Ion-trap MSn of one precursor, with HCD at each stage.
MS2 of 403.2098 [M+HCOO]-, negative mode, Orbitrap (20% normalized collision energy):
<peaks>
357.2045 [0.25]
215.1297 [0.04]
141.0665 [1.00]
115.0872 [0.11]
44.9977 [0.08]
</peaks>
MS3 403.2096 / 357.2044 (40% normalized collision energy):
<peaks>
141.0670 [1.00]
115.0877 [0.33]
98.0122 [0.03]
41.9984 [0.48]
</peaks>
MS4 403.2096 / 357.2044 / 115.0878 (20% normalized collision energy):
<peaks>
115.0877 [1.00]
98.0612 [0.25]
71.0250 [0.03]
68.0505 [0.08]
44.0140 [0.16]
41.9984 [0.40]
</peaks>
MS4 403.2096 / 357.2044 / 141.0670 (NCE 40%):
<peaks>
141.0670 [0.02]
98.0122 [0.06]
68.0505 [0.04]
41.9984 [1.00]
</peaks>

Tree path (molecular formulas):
C19H27N6O4-, minus CH2O2 gives C18H25N6O2-, minus C13H14N4O gives C5H11N2O-
C19H27N6O4-, minus CH2O2 gives C18H25N6O2-, minus C12H16N4 gives C6H9N2O2-
Question: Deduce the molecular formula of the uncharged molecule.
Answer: C18H26N6O2
Question: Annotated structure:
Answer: CCCc1c(NC(=O)NC(CCC)C(N)=O)cnn1-c1cc(C)ccn1
